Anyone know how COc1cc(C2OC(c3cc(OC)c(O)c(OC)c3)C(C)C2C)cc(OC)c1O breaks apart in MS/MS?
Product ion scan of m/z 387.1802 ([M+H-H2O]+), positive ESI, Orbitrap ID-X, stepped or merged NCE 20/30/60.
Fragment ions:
79.0540;13 "C6H7+"|91.0540;19 "C7H7+"|107.0491;13 "C7H7O+"|121.0648;14 "C8H9O+"|143.0856;15 "C11H11+"|145.1013;17 "C11H13+"|158.0727;37 "C11H10O+"|167.0707;68 "C9H11O3+"|173.0966;46 "C12H13O+"|181.0864;86 "C10H13O3+"|201.0915;100 "C13H13O2+"|233.1180;75 "C14H17O3+"
